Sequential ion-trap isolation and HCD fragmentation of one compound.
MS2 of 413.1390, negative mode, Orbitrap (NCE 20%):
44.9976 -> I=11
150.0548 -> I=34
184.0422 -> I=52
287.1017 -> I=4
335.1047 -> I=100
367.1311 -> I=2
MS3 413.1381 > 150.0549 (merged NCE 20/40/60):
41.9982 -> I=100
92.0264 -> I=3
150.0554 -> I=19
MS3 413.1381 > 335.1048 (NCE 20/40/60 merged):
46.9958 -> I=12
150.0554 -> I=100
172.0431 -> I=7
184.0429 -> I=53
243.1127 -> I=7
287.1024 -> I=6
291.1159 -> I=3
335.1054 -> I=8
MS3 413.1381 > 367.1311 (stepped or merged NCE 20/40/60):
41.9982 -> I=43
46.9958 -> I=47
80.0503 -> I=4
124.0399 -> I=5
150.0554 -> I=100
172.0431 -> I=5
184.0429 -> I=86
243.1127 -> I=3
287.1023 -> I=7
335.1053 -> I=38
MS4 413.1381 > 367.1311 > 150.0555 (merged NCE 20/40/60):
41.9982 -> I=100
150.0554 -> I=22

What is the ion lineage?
C18H25N2O7S- -(C10H17NO5S)-> C8H8NO2-
C18H25N2O7S- -(CH2O2)-> C17H23N2O5S- -(C9H15NO3S)-> C8H8NO2-
{"adduct": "[M+HCOO]-", "formula": "C17H24N2O5S", "smiles": "COC(=O)C(CCSC)NC(=O)CCNC(=O)c1cccc(OC)c1"}
